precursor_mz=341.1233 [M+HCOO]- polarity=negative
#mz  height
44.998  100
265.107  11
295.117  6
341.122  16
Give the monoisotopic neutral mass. 296.1260. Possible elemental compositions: C13H22F2O3S (-2.3 ppm), C15H20O6 (-3.0 ppm), C11H22ClFN4S (+4.5 ppm), C11H17ClN8 (-4.6 ppm); 13 CHNOPSFCl formulas within 5 ppm. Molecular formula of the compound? C15H20O6. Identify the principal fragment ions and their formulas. 295.117 C15H19O6-, 265.107 C14H17O5-. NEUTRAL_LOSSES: CH2O2 (formic acid from the adduct) to 295.117. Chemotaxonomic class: Lipids and lipid-like molecules > Prenol lipids > Sesquiterpenoids. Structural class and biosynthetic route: Terpenoids / Sesquiterpenoids. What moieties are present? ketone, alcohol, epoxide. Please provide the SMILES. CC1=CC2OC3C(O)CC(C)(C34CO4)C2(CO)C(O)C1=O. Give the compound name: Deoxynivalenol. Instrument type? Orbitrap ID-X. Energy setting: 15% (normalized).
